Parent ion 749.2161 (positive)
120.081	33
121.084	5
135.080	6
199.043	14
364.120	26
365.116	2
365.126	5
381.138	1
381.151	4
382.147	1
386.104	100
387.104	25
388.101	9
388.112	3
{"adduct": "[2M+Na]+", "formula": "C18H21NO5S", "fragments": "386.104 C18H21NNaO5S+; 199.043 C9H11O3S+; 120.081 C8H10N+", "groups": "carboxylic acid; methoxy; sulfonamide; benzene ring", "smiles": "COc1cc(C)c(S(=O)(=O)NC(Cc2ccccc2)C(=O)O)cc1C", "instrument": "Bruker timsTOF Pro 2", "collision_energy": "stepped 20/40/60 eV", "ccs": "267.6"}
